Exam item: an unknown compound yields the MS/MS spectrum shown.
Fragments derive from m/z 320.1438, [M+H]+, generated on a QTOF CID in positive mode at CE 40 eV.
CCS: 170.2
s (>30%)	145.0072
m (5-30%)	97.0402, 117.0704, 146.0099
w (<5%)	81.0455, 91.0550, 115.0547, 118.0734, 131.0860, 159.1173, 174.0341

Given [M+H]+, one obtains M = 320.1438 - 1.0073 = 319.1365 Da.
How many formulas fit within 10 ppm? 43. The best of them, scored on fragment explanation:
C13H22FN3O3S -0.2 ppm, 95%
C13H20ClF2N5 -3.2 ppm, 92%
C16H21N3O2S +3.4 ppm, 98%
C17H22NO3P +8.8 ppm, 94%
The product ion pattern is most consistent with C16H21N3O2S (mass error +3.4 ppm, RDBE 8).
Annotated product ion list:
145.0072 C4H5N2O2S+, loss of C12H17N
117.0704 C9H9+, loss of C7H13N3O2S
91.0550 C7H7+, loss of C9H15N3O2S; benzyl/tropylium
Fragment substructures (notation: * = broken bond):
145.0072 *S(=O)(=O)c1cnn(C)c1
117.0704 *CCC(*)c1ccccc1
91.0550 *C(*)c1ccccc1
On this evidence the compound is 4-[(2,2-dimethyl-3-phenylpyrrolidin-1-yl)sulfonyl]-1-methyl-1H-pyrazole (C16H21N3O2S), SMILES Cn1cc(S(=O)(=O)N2CCC(c3ccccc3)C2(C)C)cn1.
